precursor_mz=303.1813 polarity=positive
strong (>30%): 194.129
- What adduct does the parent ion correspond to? [M+H]+
- MONOISOTOPIC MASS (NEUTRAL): 302.1743
- What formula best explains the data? C16H22N4O2
- formula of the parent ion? C16H23N4O2+
- Top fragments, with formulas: 194.129 C10H16N3O+
- Which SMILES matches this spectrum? Cc1cc(OCC2CCN(Cc3nc(C)no3)CC2)ccn1
- Which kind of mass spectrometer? Orbitrap ID-X
- Which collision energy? 30% (normalized)
